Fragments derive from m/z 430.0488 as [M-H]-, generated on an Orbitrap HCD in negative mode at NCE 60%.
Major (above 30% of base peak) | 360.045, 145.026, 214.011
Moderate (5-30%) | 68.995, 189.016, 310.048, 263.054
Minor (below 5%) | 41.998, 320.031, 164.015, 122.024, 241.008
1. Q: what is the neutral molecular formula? C17H10F9NO2
2. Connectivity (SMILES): O=C(Nc1ccc(C(O)(C(F)(F)F)C(F)(F)F)cc1)c1ccc(C(F)(F)F)cc1
